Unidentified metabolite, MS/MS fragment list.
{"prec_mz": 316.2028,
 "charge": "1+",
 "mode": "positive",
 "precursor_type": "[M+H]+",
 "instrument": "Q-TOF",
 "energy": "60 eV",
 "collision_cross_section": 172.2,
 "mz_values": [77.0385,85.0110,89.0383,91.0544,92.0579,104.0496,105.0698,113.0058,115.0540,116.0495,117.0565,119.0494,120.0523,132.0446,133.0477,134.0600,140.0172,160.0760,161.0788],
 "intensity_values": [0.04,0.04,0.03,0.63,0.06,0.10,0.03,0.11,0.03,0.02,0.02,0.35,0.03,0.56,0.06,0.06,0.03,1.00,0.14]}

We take [M+H]+, so the intact neutral weighs 316.2028 - 1.0073 = 315.1955 Da.
The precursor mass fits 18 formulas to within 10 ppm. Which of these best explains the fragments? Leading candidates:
C18H25N3O2 +2.7 ppm, 88%
C13H26ClN7 +5.4 ppm, 80%
C11H22FN9O +7.6 ppm, 38%
Formula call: C18H25N3O2 | +2.7 ppm | RDBE 8
Given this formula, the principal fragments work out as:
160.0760 C10H10NO+, loss of C8H16N2O
134.0600 C8H8NO+, loss of C10H18N2O
132.0446 C8H6NO+, loss of C10H20N2O
119.0494 C8H7O+, loss of C10H19N3O
104.0496 C7H6N+, loss of C11H20N2O2
91.0544 C7H7+, loss of C11H19N3O2; benzyl/tropylium
77.0385 C6H5+, loss of C12H21N3O2; phenyl
Annotated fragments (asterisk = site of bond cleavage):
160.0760 *C(C)N1Cc2ccccc2C1=O
134.0600 *N1Cc2ccccc2C1=O
132.0446 *N1Cc2ccccc2C1=O
119.0494 *Cc1ccccc1C(*)=O
Verdict: c1ccc2c(c1)CN(C(C)C(=O)N1CCCC(CNC)C1)C2=O (formula C18H25N3O2).
